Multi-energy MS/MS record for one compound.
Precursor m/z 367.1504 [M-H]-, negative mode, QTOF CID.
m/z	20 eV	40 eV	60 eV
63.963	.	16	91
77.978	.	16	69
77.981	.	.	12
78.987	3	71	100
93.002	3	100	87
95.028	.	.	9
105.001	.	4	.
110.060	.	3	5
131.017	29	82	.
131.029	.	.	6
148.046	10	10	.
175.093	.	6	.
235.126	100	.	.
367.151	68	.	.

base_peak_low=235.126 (C13H16FN2O-); base_peak_high=78.987 (CH3O2S-)
Q: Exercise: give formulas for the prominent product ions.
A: 235.126 C13H16FN2O-, 148.046 C5H10NO2S-, 131.017 C5H7O2S-, 93.002 C2H5O2S-, 78.987 CH3O2S-, 77.978 CH2O2S-, 63.963 O2S-
Q: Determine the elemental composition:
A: C18H25FN2O3S
Q: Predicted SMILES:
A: C1(C)(Cc2ccc(F)cc2)CCCN1C(=O)NC1CCCS(=O)(=O)C1
